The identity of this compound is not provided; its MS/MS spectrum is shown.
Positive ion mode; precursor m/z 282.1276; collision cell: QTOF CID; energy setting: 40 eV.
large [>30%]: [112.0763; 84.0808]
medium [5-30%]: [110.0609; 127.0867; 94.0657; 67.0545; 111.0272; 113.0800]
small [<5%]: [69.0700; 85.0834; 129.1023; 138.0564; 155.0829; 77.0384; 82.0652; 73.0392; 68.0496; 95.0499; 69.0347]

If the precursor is [M+H]+, then M = 282.1276 - 1.0073 = 281.1203 Da.
20 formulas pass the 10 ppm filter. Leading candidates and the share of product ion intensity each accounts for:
C13H19N3O2S +1.9 ppm, 95%
C10H20FN3O3S -2.2 ppm, 95%
C10H17F2N3O4 +5.7 ppm, 95%
Fragments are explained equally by C13H19N3O2S and C10H17F2N3O4; identified formula C13H19N3O2S (+1.9 ppm, RDBE 6).
Product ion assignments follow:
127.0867 C6H11N2O+, loss of C7H9NOS
112.0763 C6H10NO+, loss of C7H10N2OS
111.0272 C6H7S+, loss of C7H13N3O2
110.0609 C6H8NO+, loss of C7H12N2OS
94.0657 C6H8N+, loss of C7H12N2O2S
84.0808 C5H10N+, loss of C8H10N2O2S; tetrahydropyridinium (piperidine type)
69.0700 C5H9+, loss of C8H11N3O2S
67.0545 C5H7+, loss of C8H13N3O2S
The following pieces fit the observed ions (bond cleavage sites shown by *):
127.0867 *N1CCC(C(N)=O)CC1
111.0272 *CCc1cccs1
84.0808 *C1CCN(*)CC1
This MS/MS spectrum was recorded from NC(=O)C1CCN(C(=O)NCCc2cccs2)CC1, which has the formula C13H19N3O2S.
